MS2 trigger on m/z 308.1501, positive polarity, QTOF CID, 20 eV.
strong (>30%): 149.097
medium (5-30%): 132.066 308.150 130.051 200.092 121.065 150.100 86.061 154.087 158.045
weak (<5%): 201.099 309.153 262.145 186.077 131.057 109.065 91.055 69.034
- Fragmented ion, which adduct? [M+H]+
- Formula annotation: C16H21NO5
- Moieties: carboxylic acid; amide; benzene ring; morpholine
- Identify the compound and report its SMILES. CCC(Oc1cccc(C)c1)C(=O)N1CCOC(C(=O)O)C1
- Which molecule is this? 4-[2-(3-methylphenoxy)butanoyl]morpholine-2-carboxylic acid
